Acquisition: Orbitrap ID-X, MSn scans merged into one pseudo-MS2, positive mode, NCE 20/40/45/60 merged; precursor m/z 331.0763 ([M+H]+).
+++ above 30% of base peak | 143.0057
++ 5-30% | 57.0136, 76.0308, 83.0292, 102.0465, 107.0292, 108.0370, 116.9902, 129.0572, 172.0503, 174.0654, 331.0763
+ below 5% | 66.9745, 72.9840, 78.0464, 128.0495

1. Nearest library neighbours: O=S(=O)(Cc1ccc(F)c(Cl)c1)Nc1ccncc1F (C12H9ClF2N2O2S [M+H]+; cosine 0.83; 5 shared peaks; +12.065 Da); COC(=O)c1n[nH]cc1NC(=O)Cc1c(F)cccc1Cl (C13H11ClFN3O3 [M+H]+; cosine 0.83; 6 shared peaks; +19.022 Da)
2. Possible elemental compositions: C13H15FN2O5S (+1.4 ppm), C10H20Cl2N4O2S (+1.9 ppm), C16H12ClFN4O (+2.0 ppm), C9H14F3N4O4P (-4.4 ppm); 46 CHNOPSFCl formulas within 5 ppm
3. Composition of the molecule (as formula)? C16H12ClFN4O
4. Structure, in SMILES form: O=C(NCc1ccc(F)c(Cl)c1)c1ccc(-n2cccn2)nc1
